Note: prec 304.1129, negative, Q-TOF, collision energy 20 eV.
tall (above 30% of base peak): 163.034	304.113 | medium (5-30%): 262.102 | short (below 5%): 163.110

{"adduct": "[M-H]-", "formula": "C15H19N3O2S", "smiles": "CC(=O)NC(C(=O)Nc1nc2c(C)cccc2s1)C(C)C", "name": "2-acetamido-3-methyl-N-(4-methyl-1,3-benzothiazol-2-yl)butanamide"}
